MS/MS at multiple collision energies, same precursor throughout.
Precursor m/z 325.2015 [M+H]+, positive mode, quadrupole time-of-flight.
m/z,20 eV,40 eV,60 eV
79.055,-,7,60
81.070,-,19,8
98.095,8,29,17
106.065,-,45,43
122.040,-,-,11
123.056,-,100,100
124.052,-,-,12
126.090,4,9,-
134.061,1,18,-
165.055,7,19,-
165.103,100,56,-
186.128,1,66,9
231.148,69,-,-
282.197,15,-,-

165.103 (C9H13N2O+) is most intense at low collision energy but is overtaken by 123.056 (C6H7N2O+) at high collision energy.
fragments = 165.103 C9H13N2O+, 134.061 C8H8NO+, 123.056 C6H7N2O+, 106.065 C7H8N+
formula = C19H24N4O
name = 3,5-dimethyl-N-[(6-methylpyridin-2-yl)methyl]-N-(prop-2-yn-1-yl)-1-propyl-1H-pyrazole-4-carboxamide
smiles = C#CCN(Cc1cccc(C)n1)C(=O)c1c(C)nn(CCC)c1C
